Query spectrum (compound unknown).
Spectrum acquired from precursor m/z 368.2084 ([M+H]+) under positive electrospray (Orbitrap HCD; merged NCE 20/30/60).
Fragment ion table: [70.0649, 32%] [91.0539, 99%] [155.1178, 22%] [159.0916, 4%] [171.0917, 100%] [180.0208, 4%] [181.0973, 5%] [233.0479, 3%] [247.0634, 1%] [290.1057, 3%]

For [M+H]+ the neutral molecule weighs 368.2084 - 1.0073 = 367.2011.
The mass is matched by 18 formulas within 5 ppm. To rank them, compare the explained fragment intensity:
C20H25N5O2 +0.8 ppm, 97%
C17H26FN5O3 -2.3 ppm, 97%
C18H30N3O3P -3.7 ppm, 97%
C11H27FN9O2P +0.5 ppm, 96%
C15H26ClN9 +3.1 ppm, 86%
Candidate C20H25N5O2 preferred (+0.8 ppm, RDBE 11); candidates such as C17H26FN5O3 achieve the same coverage only with more heteroatom kinds.
Here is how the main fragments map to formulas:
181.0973 C9H13N2O2+, loss of C11H13N3
171.0917 C11H11N2+, loss of C9H15N3O2
159.0916 C10H11N2+, loss of C10H15N3O2
155.1178 C8H15N2O+, loss of C12H11N3O
91.0539 C7H7+, loss of C13H19N5O2; benzyl/tropylium
70.0649 C4H8N+, loss of C16H18N4O2; pyrrolinium (proline/pyrrolidine immonium)
Q: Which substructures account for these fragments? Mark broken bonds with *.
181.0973 *C(=O)N1CCCC1C(=O)NC1CC1
171.0917 *Cc1cnn(Cc2ccccc2)c1
159.0916 *c1cnn(Cc2ccccc2)c1
155.1178 *N1CCCC1C(=O)NC1CC1
Best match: N1-[(1-benzyl-1H-pyrazol-4-yl)methyl]-N2-cyclopropylpyrrolidine-1,2-dicarboxamide (C20H25N5O2), SMILES O=C(NC1CC1)C1CCCN1C(=O)NCc1cnn(Cc2ccccc2)c1
